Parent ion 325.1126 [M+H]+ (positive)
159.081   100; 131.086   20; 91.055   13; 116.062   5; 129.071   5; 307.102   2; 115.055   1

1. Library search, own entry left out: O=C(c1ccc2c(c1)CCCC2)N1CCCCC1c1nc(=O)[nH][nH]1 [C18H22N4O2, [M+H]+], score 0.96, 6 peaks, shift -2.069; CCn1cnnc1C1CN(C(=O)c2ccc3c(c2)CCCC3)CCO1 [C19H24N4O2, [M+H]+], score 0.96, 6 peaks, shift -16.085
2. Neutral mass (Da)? 324.1045
3. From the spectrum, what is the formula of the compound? C17H16N4OS
4. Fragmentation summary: 159.081 C11H11O+; 131.086 C10H11+; 129.071 C10H9+; 116.062 C9H8+; 91.055 C7H7+
5. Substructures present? amide; nitrile; thioether; benzene ring; imidazole
6. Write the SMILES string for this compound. N#Cc1c(NC(=O)c2ccc3c(c2)CCCC3)nc2n1CCS2
7. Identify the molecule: N-{5-cyano-2H,3H-imidazo[2,1-b][1,3]thiazol-6-yl}-5,6,7,8-tetrahydronaphthalene-2-carboxamide
8. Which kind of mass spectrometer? Bruker timsTOF Pro 2
9. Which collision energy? 40 eV
10. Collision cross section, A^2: 257.4
